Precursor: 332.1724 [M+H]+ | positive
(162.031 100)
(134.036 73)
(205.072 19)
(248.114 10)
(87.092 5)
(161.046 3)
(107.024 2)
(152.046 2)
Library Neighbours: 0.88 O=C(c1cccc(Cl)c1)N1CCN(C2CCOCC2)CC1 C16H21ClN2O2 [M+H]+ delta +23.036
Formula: C16H21N5O3
Smiles: CC(C)(C)C(=O)N1CCN(C(=O)c2ccc3[nH]c(=O)[nH]c3n2)CC1
Name: 5-[4-(2,2-dimethylpropanoyl)piperazine-1-carbonyl]-1H,2H,3H-imidazo[4,5-b]pyridin-2-one
Instrument: Bruker timsTOF Pro 2
Collision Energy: 40 eV
Ccs: 177.1
